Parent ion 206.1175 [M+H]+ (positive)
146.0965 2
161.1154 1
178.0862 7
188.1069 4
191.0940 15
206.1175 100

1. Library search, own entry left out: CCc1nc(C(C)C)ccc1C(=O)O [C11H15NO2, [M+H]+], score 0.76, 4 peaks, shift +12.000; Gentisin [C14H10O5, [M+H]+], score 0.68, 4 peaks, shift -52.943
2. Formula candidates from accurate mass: C12H15NO2 (-0.3 ppm), C5H15N7S (-3.6 ppm), C7H16ClN5 (+3.9 ppm)
3. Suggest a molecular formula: C12H15NO2
4. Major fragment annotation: 191.0940 C11H13NO2+, 188.1069 C12H14NO+, 178.0862 C10H12NO2+
5. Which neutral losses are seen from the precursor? CH3 (a methyl radical) to 191.0940; H2O (water) to 188.1069; C2H4 (ethylene) to 178.0862
6. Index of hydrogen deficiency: 6
7. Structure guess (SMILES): c12ccc(CC(=O)O)cc1CCCN2C
8. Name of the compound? 2-(1-methyl-1,2,3,4-tetrahydroquinolin-6-yl)acetic acid
9. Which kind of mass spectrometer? Orbitrap ID-X
10. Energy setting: 20% (normalized)
